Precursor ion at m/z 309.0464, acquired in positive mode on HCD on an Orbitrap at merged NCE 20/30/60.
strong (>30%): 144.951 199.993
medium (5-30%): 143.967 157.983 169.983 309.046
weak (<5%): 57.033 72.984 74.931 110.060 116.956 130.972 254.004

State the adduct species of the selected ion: [M+H]+. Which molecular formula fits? C14H13ClN2O2S. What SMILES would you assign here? Cc1cc(OC2CN(C(=O)c3ccc(Cl)s3)C2)ccn1. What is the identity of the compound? 4-{[1-(5-chlorothiophene-2-carbonyl)azetidin-3-yl]oxy}-2-methylpyridine.
